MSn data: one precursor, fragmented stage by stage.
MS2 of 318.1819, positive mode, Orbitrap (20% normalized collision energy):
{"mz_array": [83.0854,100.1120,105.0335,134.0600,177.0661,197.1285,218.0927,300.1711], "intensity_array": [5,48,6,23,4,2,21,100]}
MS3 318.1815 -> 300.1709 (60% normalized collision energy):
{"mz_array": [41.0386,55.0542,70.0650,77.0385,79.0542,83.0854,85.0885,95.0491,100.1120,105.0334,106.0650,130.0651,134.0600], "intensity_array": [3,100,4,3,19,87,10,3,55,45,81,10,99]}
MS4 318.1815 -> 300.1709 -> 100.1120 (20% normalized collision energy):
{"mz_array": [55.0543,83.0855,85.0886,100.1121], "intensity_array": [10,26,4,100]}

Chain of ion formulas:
C17H24N3O3+ -(H2O)-> C17H22N3O2+ -(C11H8N2O2)-> C6H14N+
ADDUCT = [M+H]+
FORMULA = C17H23N3O3
SMILES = Cc1noc(-c2ccccc2)c1NC(=O)NC(C)(C)C(C)(C)O
NAME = 3-(3-hydroxy-2,3-dimethylbutan-2-yl)-1-(3-methyl-5-phenyl-1,2-oxazol-4-yl)urea
